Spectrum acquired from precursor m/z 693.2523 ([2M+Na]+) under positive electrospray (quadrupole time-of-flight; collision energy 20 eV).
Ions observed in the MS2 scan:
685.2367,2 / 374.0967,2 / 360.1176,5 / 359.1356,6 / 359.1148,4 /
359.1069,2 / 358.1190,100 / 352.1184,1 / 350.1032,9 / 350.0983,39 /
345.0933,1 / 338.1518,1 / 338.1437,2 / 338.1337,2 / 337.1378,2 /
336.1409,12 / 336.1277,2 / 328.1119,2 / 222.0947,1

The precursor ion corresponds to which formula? C32H42N6NaO6S2+. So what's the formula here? C16H21N3O3S. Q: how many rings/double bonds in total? 8. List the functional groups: amide; sulfone; benzene ring; pyrazole. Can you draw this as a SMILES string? Cc1ccccc1CCc1cc(NC(=O)C(C)S(C)(=O)=O)[nH]n1. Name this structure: 2-methanesulfonyl-N-{3-[2-(2-methylphenyl)ethyl]-1H-pyrazol-5-yl}propanamide.
